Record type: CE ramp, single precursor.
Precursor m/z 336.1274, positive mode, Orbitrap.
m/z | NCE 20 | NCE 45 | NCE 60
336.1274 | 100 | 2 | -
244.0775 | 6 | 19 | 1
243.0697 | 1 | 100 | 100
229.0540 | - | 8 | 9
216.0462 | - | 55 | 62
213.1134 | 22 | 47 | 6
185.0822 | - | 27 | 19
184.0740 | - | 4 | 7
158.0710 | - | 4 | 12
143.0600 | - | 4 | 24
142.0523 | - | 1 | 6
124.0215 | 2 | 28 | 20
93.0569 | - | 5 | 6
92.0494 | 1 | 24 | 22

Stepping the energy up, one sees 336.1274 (C18H18N5S+) lose its lead to 243.0697 (C12H11N4S+).
1. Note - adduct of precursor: [M+H]+
2. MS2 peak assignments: 244.0775 C12H12N4S+, 243.0697 C12H11N4S+, 216.0462 C10H8N4S+, 213.1134 C12H13N4+, 185.0822 C10H9N4+, 124.0215 C6H6NS+, 92.0494 C6H6N+
3. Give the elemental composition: C18H17N5S
4. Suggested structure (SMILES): CCn1c(SCc2cccnc2)nnc1-c1c[nH]c2ccccc12
